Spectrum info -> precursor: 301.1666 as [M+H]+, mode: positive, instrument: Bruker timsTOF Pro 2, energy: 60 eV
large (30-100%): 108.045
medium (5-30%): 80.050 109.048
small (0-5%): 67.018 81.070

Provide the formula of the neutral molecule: C16H20N4O2
SMILES: Cc1noc(C23CCCC2CN(C(=O)c2cc[nH]c2C)C3)n1
